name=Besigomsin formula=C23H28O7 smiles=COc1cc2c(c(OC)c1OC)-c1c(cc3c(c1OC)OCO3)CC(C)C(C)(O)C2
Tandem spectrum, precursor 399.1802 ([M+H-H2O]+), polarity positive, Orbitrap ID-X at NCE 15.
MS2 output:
399.1806:100[C23H27O6+] 369.1697:24[C22H25O5+] 368.1618:14[C22H24O5+] 330.1098:7[C18H18O6+] 343.1171:5[C19H19O6+] 357.1335:5[C20H21O6+] 337.1437:5[C21H21O4+] 331.1183:3[C18H19O6+]
